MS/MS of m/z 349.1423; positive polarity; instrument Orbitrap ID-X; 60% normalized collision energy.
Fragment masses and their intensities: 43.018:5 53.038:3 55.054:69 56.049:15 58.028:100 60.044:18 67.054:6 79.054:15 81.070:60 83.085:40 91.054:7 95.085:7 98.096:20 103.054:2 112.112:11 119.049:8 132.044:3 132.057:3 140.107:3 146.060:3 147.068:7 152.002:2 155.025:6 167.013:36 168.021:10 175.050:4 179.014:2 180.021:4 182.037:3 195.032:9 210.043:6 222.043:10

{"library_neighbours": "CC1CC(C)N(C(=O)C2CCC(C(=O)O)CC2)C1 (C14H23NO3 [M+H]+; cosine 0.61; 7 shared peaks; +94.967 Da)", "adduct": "[M+H]+", "neutral_mass": "348.1353", "formula": "C17H21ClN4O2", "smiles": "COc1cc(-c2cn(CC(=O)NC3CCCCC3)nn2)ccc1Cl", "name": "2-[4-(4-chloro-3-methoxyphenyl)-1H-1,2,3-triazol-1-yl]-N-cyclohexylacetamide"}
